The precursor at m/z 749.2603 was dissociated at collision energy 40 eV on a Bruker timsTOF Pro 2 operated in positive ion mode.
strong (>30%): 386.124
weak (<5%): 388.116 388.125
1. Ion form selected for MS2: [2M+Na]+
2. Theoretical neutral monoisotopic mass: 363.1350
3. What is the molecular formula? C18H22ClN3O3
4. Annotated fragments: 386.124 C18H22ClN3NaO3+
